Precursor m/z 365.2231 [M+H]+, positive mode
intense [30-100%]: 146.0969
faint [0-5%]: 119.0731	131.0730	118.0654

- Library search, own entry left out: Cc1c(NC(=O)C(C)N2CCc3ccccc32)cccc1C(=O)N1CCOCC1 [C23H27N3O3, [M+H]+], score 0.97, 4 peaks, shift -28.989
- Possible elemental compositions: C23H28N2O2 (+2.0 ppm), C16H33FN4S2 (+7.6 ppm), C15H29FN4O5 (+10.0 ppm); 35 CHNOPSFCl formulas within 10 ppm
- Which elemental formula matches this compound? C23H28N2O2
- Give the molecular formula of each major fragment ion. 146.0969 C10H12N+
- Ring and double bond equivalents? 11
- Compound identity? 2-(2,3-dihydro-1H-indol-1-yl)-N-[(4-phenyloxan-4-yl)methyl]propanamide
- Give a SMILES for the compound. N1(C(C)C(=O)NCC2(c3ccccc3)CCOCC2)CCc2ccccc21
- Which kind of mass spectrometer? Bruker timsTOF Pro 2
- Which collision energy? 40 eV
- Collision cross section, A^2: 191.6
